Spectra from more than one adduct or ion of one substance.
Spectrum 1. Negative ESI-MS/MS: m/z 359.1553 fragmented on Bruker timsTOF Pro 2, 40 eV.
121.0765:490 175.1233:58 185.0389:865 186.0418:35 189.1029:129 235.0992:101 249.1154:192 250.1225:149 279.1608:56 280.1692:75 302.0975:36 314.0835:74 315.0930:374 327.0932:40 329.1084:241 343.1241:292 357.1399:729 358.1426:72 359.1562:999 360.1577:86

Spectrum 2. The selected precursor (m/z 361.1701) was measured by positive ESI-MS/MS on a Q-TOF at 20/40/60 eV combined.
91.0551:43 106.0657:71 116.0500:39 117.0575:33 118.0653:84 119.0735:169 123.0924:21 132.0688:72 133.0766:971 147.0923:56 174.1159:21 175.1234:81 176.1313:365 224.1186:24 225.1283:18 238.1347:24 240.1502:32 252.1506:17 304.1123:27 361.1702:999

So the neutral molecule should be 360.1626 from 359.1553 as [M-H]-, 360.1628 from 361.1701 as [M+H]+.
Empirical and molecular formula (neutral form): C18H24N4O2S. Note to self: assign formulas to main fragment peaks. from the [M-H]- precursor, 343.1241 C17H19N4O2S-; 329.1084 C16H17N4O2S-; 315.0930 C15H15N4O2S-; 185.0389 C7H9N2O2S-; 121.0765 C7H9N2-. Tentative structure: c12cccc(NS(=O)(=O)c3ccc(N(C)C)nc3)c1CN(CCC)C2.
